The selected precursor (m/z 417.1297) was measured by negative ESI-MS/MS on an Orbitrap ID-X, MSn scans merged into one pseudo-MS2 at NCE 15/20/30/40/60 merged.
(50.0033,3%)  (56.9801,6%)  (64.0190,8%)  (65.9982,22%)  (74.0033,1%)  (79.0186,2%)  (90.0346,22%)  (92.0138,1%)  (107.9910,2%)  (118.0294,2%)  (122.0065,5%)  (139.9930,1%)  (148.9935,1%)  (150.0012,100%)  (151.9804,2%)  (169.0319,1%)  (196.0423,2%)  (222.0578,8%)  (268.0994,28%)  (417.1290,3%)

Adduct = [M-H]-
Neutral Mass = 418.1385
Formula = C21H26N2O3S2
Precursor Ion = C21H25N2O3S2-
Fragments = 222.0578 C11H12NO2S-; 150.0012 C7H4NOS-; 56.9801 C2HS-
Smiles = CCOC(=O)c1c(NC(=S)NCc2ccccc2)sc2c1CC(C)(CC)OC2
Name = ethyl 2-(benzylcarbamothioylamino)-5-ethyl-5-methyl-4,7-dihydrothieno[2,3-c]pyran-3-carboxylate
